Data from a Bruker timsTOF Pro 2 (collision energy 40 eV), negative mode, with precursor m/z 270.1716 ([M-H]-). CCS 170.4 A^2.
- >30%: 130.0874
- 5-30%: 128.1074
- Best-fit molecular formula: C14H25NO4
- Which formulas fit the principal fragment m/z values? 130.0874 C6H12NO2-; 128.1074 C7H14NO-
- Proper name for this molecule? 3,3-dimethyl-2-[3-(5-methyloxolan-2-yl)propanamido]butanoic acid
- Annotated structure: CC(C)(C)C(NC(=O)CCC1CCC(C)O1)C(=O)O
